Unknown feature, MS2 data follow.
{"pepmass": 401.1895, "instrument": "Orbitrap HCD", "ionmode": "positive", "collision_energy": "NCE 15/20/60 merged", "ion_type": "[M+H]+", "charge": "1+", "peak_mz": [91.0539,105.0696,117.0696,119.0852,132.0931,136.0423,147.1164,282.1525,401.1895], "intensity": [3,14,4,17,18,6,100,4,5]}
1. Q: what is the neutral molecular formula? C22H28N2O3S
2. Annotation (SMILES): c1(CN(C(=O)Nc2ccccc2)C2CCS(=O)(=O)C2)ccc(C(C)(C)C)cc1
3. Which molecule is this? 1-(4-tert-butylbenzyl)-1-(1,1-dioxidotetrahydrothiophen-3-yl)-3-phenylurea
